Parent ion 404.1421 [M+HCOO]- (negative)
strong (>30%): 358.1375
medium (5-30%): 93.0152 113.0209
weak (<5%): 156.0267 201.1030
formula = C19H19F2N3O2
fragments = 358.1375 C19H18F2N3O2-; 113.0209 C6H3F2-
neutral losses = CH2O2 (formic acid from the adduct) to 358.1375
smiles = O=C(NCc1cccnc1)C1CCN(C(=O)c2ccc(F)cc2F)CC1
instrument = Bruker timsTOF Pro 2
collision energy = 20/40/60 eV combined
ccs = 196.9
